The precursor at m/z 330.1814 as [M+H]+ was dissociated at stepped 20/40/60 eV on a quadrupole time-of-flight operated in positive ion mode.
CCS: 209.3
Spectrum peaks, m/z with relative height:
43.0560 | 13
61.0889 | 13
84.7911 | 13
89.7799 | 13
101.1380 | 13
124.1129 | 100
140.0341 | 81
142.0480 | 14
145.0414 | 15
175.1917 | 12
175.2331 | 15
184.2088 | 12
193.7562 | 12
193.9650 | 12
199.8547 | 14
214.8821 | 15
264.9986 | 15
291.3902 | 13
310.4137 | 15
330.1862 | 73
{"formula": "C18H23N3O3", "fragments": "145.0414 C8H5N2O+; 140.0341 C6H6NO3+; 124.1129 C8H14N+; 43.0560 C3H7+", "rdbe": "9", "name": "rac-(5R,6S)-6-(3-cyclopropylpyrrolidine-1-carbonyl)-4-methyl-5-(pyridin-3-yl)morpholin-3-one", "smiles": "CN1C(=O)COC(C(=O)N2CCC(C3CC3)C2)C1c1cccnc1"}
